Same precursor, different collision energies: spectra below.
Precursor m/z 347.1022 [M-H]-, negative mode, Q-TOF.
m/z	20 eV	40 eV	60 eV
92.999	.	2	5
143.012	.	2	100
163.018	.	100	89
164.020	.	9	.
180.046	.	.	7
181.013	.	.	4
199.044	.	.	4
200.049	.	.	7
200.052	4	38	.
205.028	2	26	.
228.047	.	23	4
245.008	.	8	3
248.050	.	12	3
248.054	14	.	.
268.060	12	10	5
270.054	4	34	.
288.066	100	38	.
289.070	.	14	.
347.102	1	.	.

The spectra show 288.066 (C13H10F4NO2-) as the strongest signal at low energy, with 143.012 (C7H2F3-) taking its place at high energy.
1. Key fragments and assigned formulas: 288.066 C13H10F4NO2-, 270.054 C13H8F4NO-, 248.050 C13H8F2NO2-, 205.028 C9H5F4O-, 200.052 C12H7FNO-, 163.018 C7H3F4-, 143.012 C7H2F3-
2. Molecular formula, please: C15H16F4N2O3
3. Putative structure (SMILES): NC(=O)CC1(O)CCCN(C(=O)c2cc(F)cc(C(F)(F)F)c2)C1
4. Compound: 2-{1-[3-fluoro-5-(trifluoromethyl)benzoyl]-3-hydroxypiperidin-3-yl}acetamide
